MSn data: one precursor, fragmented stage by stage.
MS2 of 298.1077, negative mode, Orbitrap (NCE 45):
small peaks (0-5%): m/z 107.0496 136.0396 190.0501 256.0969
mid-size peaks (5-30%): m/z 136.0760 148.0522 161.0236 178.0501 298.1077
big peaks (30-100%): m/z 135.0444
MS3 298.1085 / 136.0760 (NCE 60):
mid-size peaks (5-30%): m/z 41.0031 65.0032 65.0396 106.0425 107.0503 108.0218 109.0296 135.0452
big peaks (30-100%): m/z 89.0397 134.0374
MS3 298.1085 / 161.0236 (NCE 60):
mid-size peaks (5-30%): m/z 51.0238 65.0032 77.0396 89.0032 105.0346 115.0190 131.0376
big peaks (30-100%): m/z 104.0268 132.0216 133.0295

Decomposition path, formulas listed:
C17H16NO4-, minus C9H6O3 gives C8H10NO-
C17H16NO4-, minus C8H11NO gives C9H5O3-
Adduct: [M-H]-
Formula: C17H17NO4
Class: Phenylpropanoids and polyketides / Cinnamic acids and derivatives
Smiles: O=C(C=Cc1ccc(O)c(O)c1)NCCc1ccc(O)cc1
Name: n-trans-caffeoyltyramine
Reported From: Lycium chinense, Limoniastrum guyonianum, Ceratostigma willmottianum, Annona montana, among others
